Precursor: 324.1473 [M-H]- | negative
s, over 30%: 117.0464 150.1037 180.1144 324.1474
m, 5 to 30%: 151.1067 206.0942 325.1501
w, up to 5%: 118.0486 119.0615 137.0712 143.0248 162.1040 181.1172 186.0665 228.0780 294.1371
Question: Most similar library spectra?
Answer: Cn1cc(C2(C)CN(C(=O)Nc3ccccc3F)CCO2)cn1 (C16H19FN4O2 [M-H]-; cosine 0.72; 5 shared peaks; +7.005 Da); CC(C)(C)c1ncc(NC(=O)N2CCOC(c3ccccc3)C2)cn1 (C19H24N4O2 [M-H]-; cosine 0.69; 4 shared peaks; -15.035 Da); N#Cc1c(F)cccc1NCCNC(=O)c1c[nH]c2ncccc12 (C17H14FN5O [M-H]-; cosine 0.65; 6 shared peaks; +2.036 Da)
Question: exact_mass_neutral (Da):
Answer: 325.1539
Question: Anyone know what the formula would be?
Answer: C17H19N5O2
Question: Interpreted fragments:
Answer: 180.1144 C9H14N3O-, 150.1037 C8H12N3-, 117.0464 C7H5N2-
Question: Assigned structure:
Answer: Cc1n[nH]c(C)c1C1COCCN1C(=O)Nc1ccc(C#N)cc1
Question: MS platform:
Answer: Bruker timsTOF Pro 2
Question: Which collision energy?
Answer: 20 eV
Question: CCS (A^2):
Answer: 180.5
